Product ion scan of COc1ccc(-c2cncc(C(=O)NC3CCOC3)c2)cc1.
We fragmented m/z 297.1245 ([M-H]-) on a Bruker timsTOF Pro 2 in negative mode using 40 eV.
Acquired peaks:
  mz:141.0338 int:6
  mz:142.0429 int:30
  mz:168.0464 int:8
  mz:169.0533 int:100
  mz:184.0772 int:35
Ion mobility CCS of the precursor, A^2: 180.6
